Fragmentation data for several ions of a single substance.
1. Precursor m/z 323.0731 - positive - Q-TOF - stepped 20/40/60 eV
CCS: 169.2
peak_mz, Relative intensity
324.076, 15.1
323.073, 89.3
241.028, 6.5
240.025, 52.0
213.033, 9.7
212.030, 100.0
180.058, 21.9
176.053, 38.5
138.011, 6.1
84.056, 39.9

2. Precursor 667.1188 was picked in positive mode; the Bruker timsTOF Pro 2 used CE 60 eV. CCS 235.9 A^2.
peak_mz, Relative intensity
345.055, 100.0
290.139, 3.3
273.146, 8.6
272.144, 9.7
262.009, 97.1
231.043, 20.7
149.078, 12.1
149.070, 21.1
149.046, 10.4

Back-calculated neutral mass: 322.0658 from 323.0731 as [M+H]+; 322.0648 from 667.1188 as [2M+Na]+.
Which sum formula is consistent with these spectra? C14H15ClN4OS. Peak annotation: from the [M+H]+ precursor, 240.025 C11H11ClNOS+; 212.030 C10H11ClNS+; 180.058 C10H11ClN+; 176.053 C10H10NS+; 84.056 C3H6N3+. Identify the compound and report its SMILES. Cn1cnnc1SC1CCCN(c2ccccc2Cl)C1=O. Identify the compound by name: 1-(2-chlorophenyl)-3-[(4-methyl-4H-1,2,4-triazol-3-yl)sulfanyl]piperidin-2-one.
